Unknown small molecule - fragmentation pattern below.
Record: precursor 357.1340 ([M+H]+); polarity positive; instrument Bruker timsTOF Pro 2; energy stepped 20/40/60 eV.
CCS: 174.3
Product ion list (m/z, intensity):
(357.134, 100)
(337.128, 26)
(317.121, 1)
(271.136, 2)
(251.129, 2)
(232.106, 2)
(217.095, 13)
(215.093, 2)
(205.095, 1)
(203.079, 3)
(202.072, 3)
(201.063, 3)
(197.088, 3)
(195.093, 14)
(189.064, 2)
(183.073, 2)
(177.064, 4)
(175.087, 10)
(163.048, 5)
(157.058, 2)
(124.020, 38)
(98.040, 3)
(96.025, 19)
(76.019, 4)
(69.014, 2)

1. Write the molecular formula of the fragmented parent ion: C16H17F4N4O+
2. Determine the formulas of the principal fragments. 337.128 C16H16F3N4O+; 217.095 C10H12F3N2+; 195.093 C10H12FN2O+; 175.087 C10H11N2O+; 163.048 C6H6F3N2+; 124.020 C6H3FNO+; 96.025 C5H3FN+; 76.019 C5H2N+
3. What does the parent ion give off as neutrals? FH (hydrogen fluoride) to 337.128
4. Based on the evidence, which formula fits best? C16H16F4N4O
5. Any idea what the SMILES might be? C1(c2nc(C(F)(F)F)cn2C)CCCN(C(=O)c2ccncc2F)C1
6. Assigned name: 3-fluoro-4-{3-[1-methyl-4-(trifluoromethyl)-1H-imidazol-2-yl]piperidine-1-carbonyl}pyridine
